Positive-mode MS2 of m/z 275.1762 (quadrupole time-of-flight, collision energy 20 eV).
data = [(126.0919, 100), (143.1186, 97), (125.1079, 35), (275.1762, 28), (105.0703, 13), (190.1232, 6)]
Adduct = [M+H]+
Neutral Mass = 274.1681
Precursor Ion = C16H23N2O2+
Formula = C16H22N2O2
Smiles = Cc1cccc(CC(=O)NC(C)CN2CCCC2=O)c1
